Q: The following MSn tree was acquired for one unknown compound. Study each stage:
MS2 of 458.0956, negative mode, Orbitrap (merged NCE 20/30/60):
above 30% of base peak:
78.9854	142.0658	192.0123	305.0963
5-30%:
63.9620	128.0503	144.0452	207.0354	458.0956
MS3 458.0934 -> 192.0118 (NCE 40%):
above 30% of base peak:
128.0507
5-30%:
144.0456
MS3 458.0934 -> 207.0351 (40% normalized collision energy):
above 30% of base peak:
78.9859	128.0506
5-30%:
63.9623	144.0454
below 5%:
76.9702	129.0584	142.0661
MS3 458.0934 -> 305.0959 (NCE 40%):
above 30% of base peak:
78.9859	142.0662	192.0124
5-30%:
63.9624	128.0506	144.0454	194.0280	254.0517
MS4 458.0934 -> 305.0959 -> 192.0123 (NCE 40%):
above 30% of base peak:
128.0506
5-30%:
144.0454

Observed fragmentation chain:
C22H21ClN3O4S- -(C13H15ClN2O2)-> C9H6NO2S-
C22H21ClN3O4S- -(C7H4ClNO)-> C15H17N2O3S- -(C6H11NO)-> C9H6NO2S-
Adduct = [M-H]-
Formula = C22H22ClN3O4S
Smiles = O=C(CS(=O)(=O)c1cn(CC(=O)N2CCCC2)c2ccccc12)Nc1cccc(Cl)c1
